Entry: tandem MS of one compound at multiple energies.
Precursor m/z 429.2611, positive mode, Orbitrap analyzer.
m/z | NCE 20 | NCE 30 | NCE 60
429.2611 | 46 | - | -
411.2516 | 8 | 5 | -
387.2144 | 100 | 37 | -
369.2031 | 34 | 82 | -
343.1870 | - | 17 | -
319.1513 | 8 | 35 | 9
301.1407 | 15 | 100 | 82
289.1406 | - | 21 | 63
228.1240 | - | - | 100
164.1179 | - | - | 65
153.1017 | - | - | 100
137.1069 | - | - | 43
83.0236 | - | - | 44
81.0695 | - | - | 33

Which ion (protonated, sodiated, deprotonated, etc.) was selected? [M+H]+. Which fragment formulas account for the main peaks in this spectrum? 387.2144 C19H27N6O3+, 369.2031 C19H25N6O2+, 343.1870 C17H23N6O2+, 301.1407 C14H17N6O2+, 289.1406 C13H17N6O2+, 81.0695 C6H9+. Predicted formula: C22H32N6O3. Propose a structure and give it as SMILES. CCc1cc(CC)n(-c2nc3c(c(=O)n(CC(=O)C(C)(C)C)c(=O)n3C)n2C(C)C)n1.
